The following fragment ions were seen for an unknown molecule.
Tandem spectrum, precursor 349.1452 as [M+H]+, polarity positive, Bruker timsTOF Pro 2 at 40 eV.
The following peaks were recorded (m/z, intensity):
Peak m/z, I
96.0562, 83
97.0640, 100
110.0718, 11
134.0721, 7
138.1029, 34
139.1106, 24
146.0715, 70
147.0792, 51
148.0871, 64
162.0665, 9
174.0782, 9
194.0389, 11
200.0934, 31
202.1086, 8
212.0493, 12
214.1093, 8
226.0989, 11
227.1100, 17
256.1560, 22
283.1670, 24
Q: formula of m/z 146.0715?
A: C8H8N3+
Q: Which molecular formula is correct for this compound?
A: C15H20N6O2S
Q: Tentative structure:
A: CCCCc1cc(NS(=O)(=O)c2cnc3c(c2)c(C)nn3C)[nH]n1
